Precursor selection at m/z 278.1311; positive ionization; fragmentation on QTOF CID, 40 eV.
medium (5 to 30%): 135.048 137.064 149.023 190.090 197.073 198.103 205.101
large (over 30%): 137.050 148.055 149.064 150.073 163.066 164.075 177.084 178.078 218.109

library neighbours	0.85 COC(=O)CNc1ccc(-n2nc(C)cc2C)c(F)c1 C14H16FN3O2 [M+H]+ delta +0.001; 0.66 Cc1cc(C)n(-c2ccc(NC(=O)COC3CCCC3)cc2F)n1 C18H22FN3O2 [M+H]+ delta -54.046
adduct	[M+H]+
formula	C14H19N3OS
precursor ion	C14H20N3OS+
groups	secondary amine, thiazole
smiles	C1CCCc2c(CNC(C)(C)c3nccs3)noc21
